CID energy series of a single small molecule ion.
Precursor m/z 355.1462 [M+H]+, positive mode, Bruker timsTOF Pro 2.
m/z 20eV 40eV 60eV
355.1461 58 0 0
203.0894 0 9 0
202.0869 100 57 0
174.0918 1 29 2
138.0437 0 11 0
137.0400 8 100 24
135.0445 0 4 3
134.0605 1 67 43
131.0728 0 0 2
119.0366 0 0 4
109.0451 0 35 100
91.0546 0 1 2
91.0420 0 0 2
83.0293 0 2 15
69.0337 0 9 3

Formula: C20H19FN2O3
Smiles: N(CCc1coc(-c2ccc(OC)cc2)n1)C(=O)c1cccc(F)c1C
Name: 3-fluoro-N-{2-[2-(4-methoxyphenyl)-1,3-oxazol-4-yl]ethyl}-2-methylbenzamide
